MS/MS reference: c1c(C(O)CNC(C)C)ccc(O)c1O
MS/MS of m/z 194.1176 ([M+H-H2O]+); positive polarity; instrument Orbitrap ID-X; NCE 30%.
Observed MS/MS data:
intense (30-100%): 107.0490, 135.0441, 152.0707. moderate (5-30%): 106.0650, 114.0911, 134.0601, 194.1181. faint (0-5%): 43.0542, 44.0493, 109.0284.
